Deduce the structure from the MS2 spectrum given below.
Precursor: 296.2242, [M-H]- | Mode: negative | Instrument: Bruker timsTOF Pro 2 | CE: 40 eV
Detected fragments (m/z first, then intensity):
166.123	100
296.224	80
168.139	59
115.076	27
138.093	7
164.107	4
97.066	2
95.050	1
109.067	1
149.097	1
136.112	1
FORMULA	C17H31NO3
SMILES	CCC(CC)(CNC1CCC2(CCOCC2)CC1)C(=O)O
